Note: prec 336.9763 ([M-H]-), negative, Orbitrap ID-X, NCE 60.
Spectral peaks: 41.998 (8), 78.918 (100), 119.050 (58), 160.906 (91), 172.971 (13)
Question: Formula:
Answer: C12H11BrN4OS
Question: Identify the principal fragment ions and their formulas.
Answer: 78.918 Br-; 41.998 CNO-
Question: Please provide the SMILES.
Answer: O=C(NC1CN(c2cnccn2)C1)c1cc(Br)cs1
